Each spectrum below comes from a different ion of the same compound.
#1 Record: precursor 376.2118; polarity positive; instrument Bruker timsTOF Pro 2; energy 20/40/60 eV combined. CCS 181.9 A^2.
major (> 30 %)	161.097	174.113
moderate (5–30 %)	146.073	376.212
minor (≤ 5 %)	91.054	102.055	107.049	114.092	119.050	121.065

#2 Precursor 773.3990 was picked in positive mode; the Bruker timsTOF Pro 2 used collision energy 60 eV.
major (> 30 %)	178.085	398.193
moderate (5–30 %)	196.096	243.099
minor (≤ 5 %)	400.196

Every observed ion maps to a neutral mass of 375.2045 from 376.2118 as [M+H]+; 375.2049 from 773.3990 as [2M+Na]+.
Question: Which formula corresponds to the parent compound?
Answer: C21H29NO5
Question: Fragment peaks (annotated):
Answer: from the [M+H]+ precursor, 174.113 C8H16NO3+, 161.097 C11H13O+, 146.073 C10H10O+, 121.065 C8H9O+, 91.054 C7H7+
Question: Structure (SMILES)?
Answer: O(C)c1ccc2c(c1)CCCC2CC(=O)N(CCC(=O)O)C1CCOCC1
